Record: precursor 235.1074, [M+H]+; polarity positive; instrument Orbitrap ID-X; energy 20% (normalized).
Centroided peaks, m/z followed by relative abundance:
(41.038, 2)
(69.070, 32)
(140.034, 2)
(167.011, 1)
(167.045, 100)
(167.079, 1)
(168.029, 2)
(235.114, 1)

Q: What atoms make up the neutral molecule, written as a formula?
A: C12H14N2O3
Q: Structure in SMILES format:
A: CC1(NC(=O)c2cccc(C(=O)O)n2)CCC1
